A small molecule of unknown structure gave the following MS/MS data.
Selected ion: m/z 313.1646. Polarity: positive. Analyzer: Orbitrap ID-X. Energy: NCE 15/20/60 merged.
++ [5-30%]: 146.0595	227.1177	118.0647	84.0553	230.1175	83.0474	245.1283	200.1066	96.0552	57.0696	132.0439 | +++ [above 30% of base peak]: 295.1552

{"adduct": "[M+H]+", "neutral_mass": "312.1586", "precursor_ion": "C17H21N4O2+", "fragments": "295.1552 C17H19N4O+; 227.1177 C14H15N2O+; 146.0595 C9H8NO+; 118.0647 C8H8N+; 84.0553 C3H6N3+", "neutral_losses": "H2O (water) to 295.1552", "diagnostic_ions": "57.0696 = butyl cation", "formula": "C17H20N4O2", "rdbe": "10", "groups": "amide, benzene ring, indole, pyrazole", "name": "2-((1-isobutyl-1H-indol-4-yl)oxy)-N-(1H-pyrazol-3-yl)acetamide", "smiles": "CC(C)Cn1ccc2c(OCC(=O)Nc3ccn[nH]3)cccc21"}
